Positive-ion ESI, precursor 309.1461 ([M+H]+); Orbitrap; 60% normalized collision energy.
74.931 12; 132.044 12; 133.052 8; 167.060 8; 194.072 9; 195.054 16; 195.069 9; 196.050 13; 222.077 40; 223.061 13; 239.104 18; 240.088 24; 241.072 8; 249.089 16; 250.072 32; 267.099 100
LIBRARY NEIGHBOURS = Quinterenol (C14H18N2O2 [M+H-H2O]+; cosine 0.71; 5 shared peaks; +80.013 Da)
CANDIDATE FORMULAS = C8H18ClFN10 (-0.1 ppm), C16H16N6O (+0.9 ppm), C13H17FN6O2 (-2.9 ppm); 17 CHNOPSFCl formulas within 5 ppm
FORMULA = C16H16N6O
PRECURSOR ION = C16H17N6O+
SMILES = CC(C)n1nc(-c2cc3cc(O)ccc3[nH]2)c2c(N)ncnc21
